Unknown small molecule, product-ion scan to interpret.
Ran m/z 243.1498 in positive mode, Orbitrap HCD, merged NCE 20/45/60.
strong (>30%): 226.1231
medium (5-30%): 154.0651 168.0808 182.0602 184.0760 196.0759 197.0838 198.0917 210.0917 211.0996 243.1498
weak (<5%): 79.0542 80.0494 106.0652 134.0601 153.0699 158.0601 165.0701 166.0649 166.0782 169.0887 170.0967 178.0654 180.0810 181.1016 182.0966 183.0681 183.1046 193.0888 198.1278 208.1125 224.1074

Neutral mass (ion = [M+H]+): 243.1498 - 1.0073 = 242.1425 Da.
Candidate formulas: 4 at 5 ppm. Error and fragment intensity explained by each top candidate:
C7H20ClFN6 +1.3 ppm, 61%
C12H19FN2O2 -2.2 ppm, 4%
C15H18N2O +2.5 ppm, 80%
C13H23O2P -4.3 ppm, 2%
m/z 183.1046: C13H13N+ (C15H18N2O); unassigned (C7H20ClFN6).
Chosen: C15H18N2O. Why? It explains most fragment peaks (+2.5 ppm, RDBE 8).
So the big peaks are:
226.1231 C15H16NO+, loss of ammonia (H3N)
211.0996 C14H13NO+, loss of CH6N
210.0917 C14H12NO+, loss of CH7N
198.0917 C13H12NO+, loss of C2H7N
197.0838 C13H11NO+, loss of C2H8N
196.0759 C13H10NO+, loss of C2H9N
184.0760 C12H10NO+, loss of C3H9N
Which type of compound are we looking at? Organoheterocyclic compounds > Quinolines and derivatives > Quinolones and derivatives
Answer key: Huperzine A (C15H18N2O); SMILES c1cc2c([nH]c1=O)CC1C=C(C)CC2(N)C1=CC
